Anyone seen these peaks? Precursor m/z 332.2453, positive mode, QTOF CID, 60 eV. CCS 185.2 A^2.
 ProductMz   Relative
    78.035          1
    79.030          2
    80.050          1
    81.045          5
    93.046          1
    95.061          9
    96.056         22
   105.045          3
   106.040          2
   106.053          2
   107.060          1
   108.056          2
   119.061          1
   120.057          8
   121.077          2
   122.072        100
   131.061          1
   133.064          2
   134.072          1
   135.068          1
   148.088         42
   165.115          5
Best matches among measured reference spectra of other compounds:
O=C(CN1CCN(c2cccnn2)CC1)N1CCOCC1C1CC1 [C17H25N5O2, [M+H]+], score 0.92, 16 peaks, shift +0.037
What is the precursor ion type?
[M+H]+
Which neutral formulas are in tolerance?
C18H29N5O (+2.5 ppm), C18H37NS2 (+3.9 ppm), C13H29F4N5 (+6.4 ppm); 8 CHNOPSFCl formulas within 10 ppm
Top-ranked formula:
C18H29N5O
Structure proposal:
CCCC1CCC(NC(=O)N2CCN(c3cccnn3)CC2)CC1
Compound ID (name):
N-(4-propylcyclohexyl)-4-(pyridazin-3-yl)piperazine-1-carboxamide
